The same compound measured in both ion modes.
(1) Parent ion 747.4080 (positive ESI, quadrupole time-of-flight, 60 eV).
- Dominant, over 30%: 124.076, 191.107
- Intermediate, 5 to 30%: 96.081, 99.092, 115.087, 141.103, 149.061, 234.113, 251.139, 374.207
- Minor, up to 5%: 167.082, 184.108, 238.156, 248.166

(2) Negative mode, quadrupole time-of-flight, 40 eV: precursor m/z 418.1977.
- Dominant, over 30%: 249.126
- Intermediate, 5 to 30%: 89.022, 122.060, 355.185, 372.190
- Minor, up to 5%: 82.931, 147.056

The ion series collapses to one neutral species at 373.2004 from 747.4080 as [2M+H]+; 373.1995 from 418.1977 as [M+HCOO]-.
Formula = C20H27N3O4
Fragments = from the [2M+H]+ precursor, 251.139 C13H19N2O3+, 234.113 C13H16NO3+, 191.107 C12H15O2+, 141.103 C7H13N2O+, 124.076 C7H10NO+
Smiles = CC(C)(CNC(=O)NC1CC(=O)N(C2CC2)C1)c1ccc2c(c1)OCCO2
